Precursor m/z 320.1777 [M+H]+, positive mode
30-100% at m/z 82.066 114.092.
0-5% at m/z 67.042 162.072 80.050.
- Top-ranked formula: C17H22FN3O2
- Structure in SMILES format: COC1CC(C(=O)NCCc2c[nH]c3ccc(F)cc23)N(C)C1
- Compound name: (2S,4S)-N-[2-(5-fluoro-1H-indol-3-yl)ethyl]-4-methoxy-1-methylpyrrolidine-2-carboxamide
- Which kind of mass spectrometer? Bruker timsTOF Pro 2
- Energy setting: 40 eV
- CCS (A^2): 171.3
